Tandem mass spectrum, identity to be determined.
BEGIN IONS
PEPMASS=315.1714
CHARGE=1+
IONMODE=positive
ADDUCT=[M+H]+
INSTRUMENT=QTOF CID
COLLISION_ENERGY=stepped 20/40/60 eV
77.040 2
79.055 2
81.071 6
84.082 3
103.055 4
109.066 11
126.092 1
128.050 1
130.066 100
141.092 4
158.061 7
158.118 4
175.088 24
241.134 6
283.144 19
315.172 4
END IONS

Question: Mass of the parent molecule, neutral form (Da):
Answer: 314.1630
Question: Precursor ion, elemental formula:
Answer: C18H23N2O3+
Question: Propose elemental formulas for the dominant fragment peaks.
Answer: 283.144 C17H19N2O2+, 241.134 C15H17N2O+, 175.088 C10H11N2O+, 158.118 C8H16NO2+, 158.061 C10H8NO+, 130.066 C9H8N+, 109.066 C7H9O+, 81.071 C6H9+
Question: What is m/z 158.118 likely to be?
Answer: C8H16NO2+
Question: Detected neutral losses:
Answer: CH4O (methanol) to 283.144, C3H6O2 (C3H6O2 (methyl acetate or propionic acid)) to 241.134
Question: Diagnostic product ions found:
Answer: 130.066 = indolylmethyl (quinolinium)
Question: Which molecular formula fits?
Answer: C18H22N2O3
Question: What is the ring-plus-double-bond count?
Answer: 9
Question: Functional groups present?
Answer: ester, amide, methoxy, benzene ring, indole
Question: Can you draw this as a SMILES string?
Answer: COC(=O)CC1(NC(=O)Cc2c[nH]c3ccccc23)CCCC1
